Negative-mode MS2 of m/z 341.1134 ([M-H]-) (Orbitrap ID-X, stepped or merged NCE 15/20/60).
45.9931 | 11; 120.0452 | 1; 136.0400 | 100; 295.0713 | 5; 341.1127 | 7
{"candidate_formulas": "C13H19ClN6O3 (-0.1 ppm), C11H15FN8O4 (+1.9 ppm), C18H18N2O5 (-2.6 ppm), C17H21F2O3P (+3.0 ppm), C17H24FO2PS (-3.5 ppm); 36 CHNOPSFCl formulas within 5 ppm", "formula": "C18H18N2O5", "precursor_ion": "C18H17N2O5-", "fragments": "295.0713 C16H11N2O4-, 136.0400 C7H6NO2-, 45.9931 NO2-", "smiles": "CCOC(=O)C(Cc1ccc([N+](=O)[O-])cc1)NC(=O)c1ccccc1"}
